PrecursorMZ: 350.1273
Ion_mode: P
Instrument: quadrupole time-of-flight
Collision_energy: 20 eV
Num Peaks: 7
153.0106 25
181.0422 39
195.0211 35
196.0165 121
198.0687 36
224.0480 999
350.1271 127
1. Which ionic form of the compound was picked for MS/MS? [M+H]+
2. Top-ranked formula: C17H20ClN3O3
3. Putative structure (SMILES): CCc1onc(C)c1NC(=O)N1CCC(Oc2ccccc2Cl)C1
